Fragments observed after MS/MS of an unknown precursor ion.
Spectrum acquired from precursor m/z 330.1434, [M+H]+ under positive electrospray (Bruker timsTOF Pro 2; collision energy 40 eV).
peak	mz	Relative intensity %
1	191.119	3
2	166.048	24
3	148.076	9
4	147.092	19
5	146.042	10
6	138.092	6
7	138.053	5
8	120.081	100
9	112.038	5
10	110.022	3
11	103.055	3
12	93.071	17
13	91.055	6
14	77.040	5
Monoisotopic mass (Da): 329.1351
Ion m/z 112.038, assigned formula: C3H5F3N+
Loss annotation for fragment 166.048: C9H12N2O
Based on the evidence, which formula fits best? C15H18F3N3O2
IHD? 7
Functional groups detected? amide, lactam, pyridine, trifluoromethyl
SMILES: CC(C)c1ccc(C(=O)NC2CCN(CC(F)(F)F)C2=O)nc1
